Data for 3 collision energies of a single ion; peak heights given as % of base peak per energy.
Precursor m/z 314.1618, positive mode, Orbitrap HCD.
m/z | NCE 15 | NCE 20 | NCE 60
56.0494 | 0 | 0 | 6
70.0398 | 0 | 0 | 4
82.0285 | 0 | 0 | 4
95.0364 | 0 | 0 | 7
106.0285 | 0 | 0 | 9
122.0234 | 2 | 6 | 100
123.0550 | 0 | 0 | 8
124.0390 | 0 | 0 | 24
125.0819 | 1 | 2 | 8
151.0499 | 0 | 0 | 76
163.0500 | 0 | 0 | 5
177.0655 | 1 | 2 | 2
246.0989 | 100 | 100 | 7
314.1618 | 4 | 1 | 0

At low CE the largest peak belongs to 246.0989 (C11H12N5O2+); by high CE, 122.0234 (C6H4NO2+) is largest.
adduct	[M+H]+
fragments	246.0989 C11H12N5O2+; 151.0499 C7H7N2O2+; 124.0390 C6H6NO2+; 122.0234 C6H4NO2+
formula	C16H19N5O2
smiles	O=C(c1ccc(OC2CCCC2)nc1)N1CC(n2nccn2)C1
